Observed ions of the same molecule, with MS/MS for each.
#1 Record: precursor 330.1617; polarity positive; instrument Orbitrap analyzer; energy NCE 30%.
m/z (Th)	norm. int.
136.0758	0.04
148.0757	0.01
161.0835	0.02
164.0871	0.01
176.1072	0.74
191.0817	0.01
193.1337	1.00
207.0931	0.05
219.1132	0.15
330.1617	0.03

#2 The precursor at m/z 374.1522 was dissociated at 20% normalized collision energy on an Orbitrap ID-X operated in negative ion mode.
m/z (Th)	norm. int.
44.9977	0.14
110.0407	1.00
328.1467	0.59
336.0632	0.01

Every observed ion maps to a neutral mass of 329.1544 from 330.1617 as [M+H]+, 329.1540 from 374.1522 as [M+HCOO]-.
formula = C18H20FN3O2
fragments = from the [M+H]+ precursor, 219.1132 C12H15N2O2+, 207.0931 C11H12FN2O+, 193.1337 C11H17N2O+, 176.1072 C11H14NO+, 136.0758 C8H10NO+
smiles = COc1ccccc1N1CCC(NC(=O)Nc2cccc(F)c2)C1
